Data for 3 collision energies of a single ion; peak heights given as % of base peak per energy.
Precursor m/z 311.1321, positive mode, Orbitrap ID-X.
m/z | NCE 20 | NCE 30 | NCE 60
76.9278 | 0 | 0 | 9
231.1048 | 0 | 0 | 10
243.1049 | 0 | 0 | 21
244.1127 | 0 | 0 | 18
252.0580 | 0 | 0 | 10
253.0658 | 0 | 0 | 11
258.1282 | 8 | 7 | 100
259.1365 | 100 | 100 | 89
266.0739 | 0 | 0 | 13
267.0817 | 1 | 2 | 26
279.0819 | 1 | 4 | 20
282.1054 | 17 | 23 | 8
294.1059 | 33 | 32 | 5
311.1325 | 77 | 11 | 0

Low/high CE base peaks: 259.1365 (C19H17N+) / 258.1282 (C19H16N+).
Adduct: [M+H]+
Fragments: 294.1059 C19H17ClN+; 282.1054 C18H17ClN+; 279.0819 C18H14ClN+; 267.0817 C17H14ClN+; 266.0739 C17H13ClN+; 259.1365 C19H17N+; 258.1282 C19H16N+; 253.0658 C16H12ClN+
Formula: C19H19ClN2
Name: Desloratadine
Smiles: Clc1ccc2c(c1)CCc1cccnc1C2=C1CCNCC1
